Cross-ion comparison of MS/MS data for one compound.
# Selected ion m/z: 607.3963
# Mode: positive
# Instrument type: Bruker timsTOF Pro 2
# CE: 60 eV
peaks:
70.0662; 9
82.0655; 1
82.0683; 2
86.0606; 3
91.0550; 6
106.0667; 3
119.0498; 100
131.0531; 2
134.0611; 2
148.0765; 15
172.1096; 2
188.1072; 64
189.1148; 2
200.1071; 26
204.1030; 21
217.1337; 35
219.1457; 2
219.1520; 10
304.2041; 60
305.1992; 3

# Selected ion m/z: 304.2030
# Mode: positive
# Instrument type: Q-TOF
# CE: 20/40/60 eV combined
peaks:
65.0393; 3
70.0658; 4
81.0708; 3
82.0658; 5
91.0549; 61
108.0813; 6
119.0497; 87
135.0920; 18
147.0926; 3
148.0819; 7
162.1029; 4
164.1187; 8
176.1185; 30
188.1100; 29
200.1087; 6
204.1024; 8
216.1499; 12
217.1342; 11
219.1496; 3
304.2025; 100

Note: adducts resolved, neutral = 303.1945 from 607.3963 as [2M+H]+; 303.1957 from 304.2030 as [M+H]+.
formula	C17H25N3O2
fragments	from the [2M+H]+ precursor, 217.1337 C13H17N2O+; 204.1030 C12H14NO2+; 200.1071 C13H14NO+; 188.1072 C12H14NO+; 119.0498 C8H7O+
name	1-(1-{3-[(morpholin-4-yl)methyl]benzoyl}pyrrolidin-3-yl)methanamine
smiles	C1(CN)CCN(C(=O)c2cccc(CN3CCOCC3)c2)C1
